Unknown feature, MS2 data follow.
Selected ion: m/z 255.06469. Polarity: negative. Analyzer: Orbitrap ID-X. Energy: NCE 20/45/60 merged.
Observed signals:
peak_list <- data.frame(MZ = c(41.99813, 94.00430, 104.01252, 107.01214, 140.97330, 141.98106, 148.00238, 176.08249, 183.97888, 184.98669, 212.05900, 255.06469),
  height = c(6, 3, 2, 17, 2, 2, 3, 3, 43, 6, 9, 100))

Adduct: [M-H]-
Neutral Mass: 256.0727
Precursor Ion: C10H12ClN4O2-
Fragments: 184.98669 C5H2ClN4O2-; 183.97888 C5HClN4O2-; 41.99813 CNO-
Diagnostic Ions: 41.99813 = cyanate
Formula: C10H13ClN4O2
Rdbe: 6
Smiles: CCCCCn1c(=O)[nH]c(=O)c2[nH]c(Cl)nc21
